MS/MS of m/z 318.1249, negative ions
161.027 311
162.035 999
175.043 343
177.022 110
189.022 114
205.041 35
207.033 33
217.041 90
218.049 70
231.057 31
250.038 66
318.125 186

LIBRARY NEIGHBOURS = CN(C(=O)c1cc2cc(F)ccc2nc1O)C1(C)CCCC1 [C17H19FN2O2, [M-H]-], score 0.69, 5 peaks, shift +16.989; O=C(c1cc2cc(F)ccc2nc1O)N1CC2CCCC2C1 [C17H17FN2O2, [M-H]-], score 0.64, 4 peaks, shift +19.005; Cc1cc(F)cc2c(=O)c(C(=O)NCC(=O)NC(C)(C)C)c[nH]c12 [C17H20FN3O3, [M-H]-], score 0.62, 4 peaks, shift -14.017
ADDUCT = [M-H]-
FORMULA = C16H18FN3O3
SMILES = O=C(NCCN1CCOCC1)c1c[nH]c2c(F)cccc2c1=O
INSTRUMENT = Orbitrap ID-X
COLLISION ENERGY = 60% (normalized)
